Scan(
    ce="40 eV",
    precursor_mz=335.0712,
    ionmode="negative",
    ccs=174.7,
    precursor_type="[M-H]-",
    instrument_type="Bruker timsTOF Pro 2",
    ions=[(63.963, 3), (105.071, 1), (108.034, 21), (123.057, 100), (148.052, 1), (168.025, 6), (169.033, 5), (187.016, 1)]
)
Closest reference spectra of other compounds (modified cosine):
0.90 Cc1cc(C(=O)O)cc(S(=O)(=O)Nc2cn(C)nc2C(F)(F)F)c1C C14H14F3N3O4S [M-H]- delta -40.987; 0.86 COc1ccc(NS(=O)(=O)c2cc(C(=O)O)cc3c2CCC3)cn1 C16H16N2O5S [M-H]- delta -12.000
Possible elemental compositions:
C15H14ClFN4O2 (-1.4 ppm), C15H16N2O5S (+1.4 ppm), C8H14ClFN10S (-3.4 ppm), C13H19ClFN2O3P (-6.3 ppm), C21H11F3O (+6.8 ppm); 101 CHNOPSFCl formulas within 10 ppm
Determine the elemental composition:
C15H16N2O5S
Write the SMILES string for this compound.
Cc1cc(C)c(S(=O)(=O)Nc2ccc(=O)n(C)c2)cc1C(=O)O
